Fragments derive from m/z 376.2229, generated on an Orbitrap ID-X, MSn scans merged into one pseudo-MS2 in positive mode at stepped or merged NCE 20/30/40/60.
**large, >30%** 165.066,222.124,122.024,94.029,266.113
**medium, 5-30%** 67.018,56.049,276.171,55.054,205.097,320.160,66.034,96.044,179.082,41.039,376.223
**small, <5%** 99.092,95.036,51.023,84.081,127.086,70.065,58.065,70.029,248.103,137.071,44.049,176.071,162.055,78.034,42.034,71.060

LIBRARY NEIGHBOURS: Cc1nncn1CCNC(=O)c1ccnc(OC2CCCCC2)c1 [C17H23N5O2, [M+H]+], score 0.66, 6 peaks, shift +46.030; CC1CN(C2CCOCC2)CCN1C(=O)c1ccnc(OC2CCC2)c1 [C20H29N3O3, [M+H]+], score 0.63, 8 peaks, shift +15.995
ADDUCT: [M+H]+
NEUTRAL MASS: 375.2158
FORMULA: C20H29N3O4
RDBE: 8
SMILES: CC1CN(C(=O)OC(C)(C)C)CCN1C(=O)c1ccnc(OCC2CC2)c1
